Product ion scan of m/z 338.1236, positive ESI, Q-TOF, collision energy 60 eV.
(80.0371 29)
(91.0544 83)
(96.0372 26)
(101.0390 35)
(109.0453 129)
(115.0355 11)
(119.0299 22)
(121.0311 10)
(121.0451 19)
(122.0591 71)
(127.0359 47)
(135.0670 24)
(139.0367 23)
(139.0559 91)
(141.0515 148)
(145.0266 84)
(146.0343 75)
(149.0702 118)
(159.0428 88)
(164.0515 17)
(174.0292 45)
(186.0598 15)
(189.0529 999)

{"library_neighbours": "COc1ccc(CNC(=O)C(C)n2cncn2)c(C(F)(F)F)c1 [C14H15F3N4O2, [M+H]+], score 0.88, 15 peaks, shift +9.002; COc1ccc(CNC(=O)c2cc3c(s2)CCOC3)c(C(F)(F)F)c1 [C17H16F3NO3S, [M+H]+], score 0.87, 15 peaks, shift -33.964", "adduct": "[M+H]+", "candidate_formulas": "C15H14F3N5O (+3.8 ppm), C9H17ClFN9O2 (-4.3 ppm), C14H22ClF2N3S (-8.2 ppm); 58 CHNOPSFCl formulas within 10 ppm", "formula": "C15H14F3N5O", "fragments": "189.0529 C9H8F3O+; 159.0428 C8H6F3+; 145.0266 C7H4F3+; 141.0515 C8H7F2+; 139.0559 C8H8FO+", "groups": "methoxy; benzene ring; trifluoromethyl", "smiles": "COc1ccc(CNc2ccc3nc(C)nn3n2)c(C(F)(F)F)c1"}
